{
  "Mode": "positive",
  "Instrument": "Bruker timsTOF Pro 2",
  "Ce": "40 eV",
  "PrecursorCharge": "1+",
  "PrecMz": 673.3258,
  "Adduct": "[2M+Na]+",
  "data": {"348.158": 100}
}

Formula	C20H23NO3
Precursor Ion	C40H46N2NaO6+
